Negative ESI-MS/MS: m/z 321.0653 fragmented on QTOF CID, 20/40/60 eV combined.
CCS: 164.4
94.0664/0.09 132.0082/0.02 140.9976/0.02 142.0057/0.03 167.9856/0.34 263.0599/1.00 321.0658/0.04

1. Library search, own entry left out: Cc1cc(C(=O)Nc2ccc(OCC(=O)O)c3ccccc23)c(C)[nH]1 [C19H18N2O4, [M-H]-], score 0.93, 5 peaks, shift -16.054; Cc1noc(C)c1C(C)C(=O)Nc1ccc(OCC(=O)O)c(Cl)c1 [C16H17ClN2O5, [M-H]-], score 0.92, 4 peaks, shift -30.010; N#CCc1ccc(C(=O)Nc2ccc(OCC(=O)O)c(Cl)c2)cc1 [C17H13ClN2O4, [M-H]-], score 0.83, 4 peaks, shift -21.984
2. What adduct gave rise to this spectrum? [M-H]-
3. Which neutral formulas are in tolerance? C15H15ClN2O4 (+1.7 ppm), C11H16F2N4OS2 (-2.4 ppm), C13H12ClFN6O (-6.0 ppm), C10H17F3O6S (+8.6 ppm); 86 CHNOPSFCl formulas within 10 ppm
4. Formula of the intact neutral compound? C15H15ClN2O4
5. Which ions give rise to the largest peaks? 263.0599 C13H12ClN2O2-, 167.9856 C7H3ClNO2-, 94.0664 C6H8N-
6. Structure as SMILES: Cc1cc(C(=O)Nc2ccc(OCC(=O)O)c(Cl)c2)c(C)[nH]1
7. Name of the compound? 2-[2-chloro-4-(2,5-dimethyl-1H-pyrrole-3-amido)phenoxy]acetic acid
